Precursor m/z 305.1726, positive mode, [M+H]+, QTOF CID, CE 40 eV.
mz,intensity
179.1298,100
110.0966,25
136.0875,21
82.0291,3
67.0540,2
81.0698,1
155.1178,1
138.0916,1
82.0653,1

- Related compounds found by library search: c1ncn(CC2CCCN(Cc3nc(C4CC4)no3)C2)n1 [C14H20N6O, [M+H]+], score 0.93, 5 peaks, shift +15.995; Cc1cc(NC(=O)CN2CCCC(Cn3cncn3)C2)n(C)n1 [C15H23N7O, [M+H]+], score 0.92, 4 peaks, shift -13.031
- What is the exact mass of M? 304.1648
- Which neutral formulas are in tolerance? C16H23F3O2 (+1.0 ppm), C14H20N6O2 (+1.8 ppm), C15H29O2PS (+9.0 ppm); 23 CHNOPSFCl formulas within 10 ppm
- Elemental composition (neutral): C14H20N6O2
- Formula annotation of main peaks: 179.1298 C9H15N4+, 136.0875 C7H10N3+, 110.0966 C7H12N+, 82.0291 C4H4NO+
- Deduced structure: Cc1cc(NC(=O)CN2CCCC(Cn3cncn3)C2)on1
- What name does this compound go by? N-(3-methyl-1,2-oxazol-5-yl)-2-{3-[(1H-1,2,4-triazol-1-yl)methyl]piperidin-1-yl}acetamide
